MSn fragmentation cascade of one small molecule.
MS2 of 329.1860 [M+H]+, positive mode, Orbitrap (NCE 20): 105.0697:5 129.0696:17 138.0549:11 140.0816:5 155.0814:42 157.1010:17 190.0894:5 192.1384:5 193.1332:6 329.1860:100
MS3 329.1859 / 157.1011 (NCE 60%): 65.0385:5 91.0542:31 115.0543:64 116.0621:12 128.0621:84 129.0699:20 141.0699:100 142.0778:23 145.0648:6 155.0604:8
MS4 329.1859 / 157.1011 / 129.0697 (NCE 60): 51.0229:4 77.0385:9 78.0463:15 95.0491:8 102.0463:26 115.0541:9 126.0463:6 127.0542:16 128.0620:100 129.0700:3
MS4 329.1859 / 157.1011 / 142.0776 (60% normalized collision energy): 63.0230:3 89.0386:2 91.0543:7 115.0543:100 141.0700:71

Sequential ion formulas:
C19H25N2O3+, minus C7H12N2O3 gives C12H13+, minus C2H4 gives C10H9+
C19H25N2O3+, minus C7H12N2O3 gives C12H13+, minus CH3 gives C11H10+
What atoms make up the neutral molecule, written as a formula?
C19H24N2O3
Elucidated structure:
Cc1noc(C)c1CC(=O)NCC1(c2ccccc2)CCOCC1
